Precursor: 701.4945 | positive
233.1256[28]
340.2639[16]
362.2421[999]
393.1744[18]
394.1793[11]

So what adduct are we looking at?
[2M+Na]+
Which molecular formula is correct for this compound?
C18H33N3O3
Major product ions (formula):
362.2421 C18H33N3NaO3+
Which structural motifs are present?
amide; urea; morpholine
Annotated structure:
CCCC1CN(C(=O)NC2CCCC(C(=O)NC(C)C)C2)CCO1
Instrument:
Bruker timsTOF Pro 2
CE:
20/40/60 eV combined
CCS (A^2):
272.8
